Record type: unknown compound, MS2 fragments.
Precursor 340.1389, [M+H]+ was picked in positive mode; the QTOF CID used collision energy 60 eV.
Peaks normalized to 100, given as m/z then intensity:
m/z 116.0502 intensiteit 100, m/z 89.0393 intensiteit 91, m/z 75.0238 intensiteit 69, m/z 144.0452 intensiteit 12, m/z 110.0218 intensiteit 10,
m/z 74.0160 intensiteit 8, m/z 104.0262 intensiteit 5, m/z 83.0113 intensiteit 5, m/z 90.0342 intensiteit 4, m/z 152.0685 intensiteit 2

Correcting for [M+H]+, the parent compound comes out at 340.1389 - 1.0073 = 339.1316 Da.
Within 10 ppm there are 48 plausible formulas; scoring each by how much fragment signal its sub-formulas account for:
C16H21NO7 -0.5 ppm, 100%
C15H16F3N5O +2.7 ppm, 100%
C17H17N5O3 -4.5 ppm, 100%
Coverage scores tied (C15H16F3N5O, C16H21NO7); formula set to C15H16F3N5O (+2.7 ppm, RDBE 9).
Which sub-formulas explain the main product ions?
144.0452 C9H6NO+, loss of C6H11F3N4
110.0218 C3H3F3N+, loss of C12H14N4O
90.0342 C6H4N+, loss of C9H13F3N4O
83.0113 C2H2F3+, loss of C13H15N5O
Observed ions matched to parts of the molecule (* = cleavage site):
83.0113 *CC(F)(F)F
The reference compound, O=C(NC1CCN(CC(F)(F)F)C1)c1cccc(-n2ccnn2)c1, has the formula C15H16F3N5O.
